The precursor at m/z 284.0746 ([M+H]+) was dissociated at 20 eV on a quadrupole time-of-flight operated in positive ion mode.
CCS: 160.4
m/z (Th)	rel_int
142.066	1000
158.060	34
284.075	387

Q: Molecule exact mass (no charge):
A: 283.0667
Q: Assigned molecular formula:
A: C16H13NO2S
Q: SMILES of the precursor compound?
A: O=S(=O)(Cc1cccc2cccnc12)c1ccccc1
